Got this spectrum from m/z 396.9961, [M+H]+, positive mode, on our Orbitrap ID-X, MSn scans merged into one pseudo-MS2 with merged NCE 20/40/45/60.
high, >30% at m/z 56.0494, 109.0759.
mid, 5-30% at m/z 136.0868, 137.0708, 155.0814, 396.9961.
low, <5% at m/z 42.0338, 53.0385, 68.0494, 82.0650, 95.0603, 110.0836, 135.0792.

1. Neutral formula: C14H13BrN4O3S
2. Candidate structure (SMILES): Cc1c(CC(=O)NS(=O)(=O)c2cc(Br)cc(C#N)c2)cnn1C
